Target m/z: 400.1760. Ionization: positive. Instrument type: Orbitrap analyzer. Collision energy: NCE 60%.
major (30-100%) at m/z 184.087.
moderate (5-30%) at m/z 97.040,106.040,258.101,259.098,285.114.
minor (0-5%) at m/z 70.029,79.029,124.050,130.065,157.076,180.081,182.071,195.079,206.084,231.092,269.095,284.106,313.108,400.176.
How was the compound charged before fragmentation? [M+H]+. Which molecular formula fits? C23H21N5O2. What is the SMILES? O=C(c1cccc(Nc2c(-c3ccccc3)nc3cnccn23)c1)N1CCOCC1. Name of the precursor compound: N-[3-(MORPHOLINE-4-CARBONYL)PHENYL]-2-PHENYLIMIDAZO[1,2-A]PYRAZIN-3-AMINE.
